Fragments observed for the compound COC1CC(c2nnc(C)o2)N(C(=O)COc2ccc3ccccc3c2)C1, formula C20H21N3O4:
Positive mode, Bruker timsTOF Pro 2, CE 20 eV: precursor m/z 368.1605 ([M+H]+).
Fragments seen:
strong (>30%): 224.1044 284.1291 368.1609
medium (5-30%): 100.0764 157.0657 185.0607 241.0978 256.1344 266.1181
weak (<5%): 184.1090 196.1092 258.1132
